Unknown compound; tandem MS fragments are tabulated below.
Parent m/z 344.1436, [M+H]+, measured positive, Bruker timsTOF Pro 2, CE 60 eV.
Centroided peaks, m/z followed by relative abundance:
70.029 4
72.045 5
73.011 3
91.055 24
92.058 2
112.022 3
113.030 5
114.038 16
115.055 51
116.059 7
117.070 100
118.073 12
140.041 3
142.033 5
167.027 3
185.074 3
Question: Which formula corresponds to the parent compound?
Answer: C18H21N3O2S
Question: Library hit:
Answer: N-(2,3-dihydro-1H-inden-1-yl)-2-(4-methyl-1,3-thiazol-2-yl)morpholine-4-carboxamide
Question: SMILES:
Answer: Cc1csc(C2CN(C(=O)NC3CCc4ccccc43)CCO2)n1
